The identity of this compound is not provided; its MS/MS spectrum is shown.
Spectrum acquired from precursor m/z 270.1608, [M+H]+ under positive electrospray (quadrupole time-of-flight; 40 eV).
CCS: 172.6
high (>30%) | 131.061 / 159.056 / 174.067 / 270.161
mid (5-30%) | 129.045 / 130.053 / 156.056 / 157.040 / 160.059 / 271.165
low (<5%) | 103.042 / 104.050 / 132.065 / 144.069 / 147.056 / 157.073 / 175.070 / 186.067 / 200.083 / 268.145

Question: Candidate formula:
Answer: C16H19N3O
Question: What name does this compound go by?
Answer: N-(2-cyclopentylethyl)-1,6-naphthyridine-4-carboxamide
Question: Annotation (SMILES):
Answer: O=C(NCCC1CCCC1)c1ccnc2ccncc12
